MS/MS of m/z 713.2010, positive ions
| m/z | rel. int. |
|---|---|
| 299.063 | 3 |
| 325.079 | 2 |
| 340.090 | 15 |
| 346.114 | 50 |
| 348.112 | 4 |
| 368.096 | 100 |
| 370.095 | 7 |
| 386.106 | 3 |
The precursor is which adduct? [2M+Na]+
What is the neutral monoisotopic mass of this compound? 345.1060
What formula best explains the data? C16H16FN5OS
Formula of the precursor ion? C32H32F2N10NaO2S2+
Instrument: Bruker timsTOF Pro 2
CE: 40 eV
CCS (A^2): 266.4
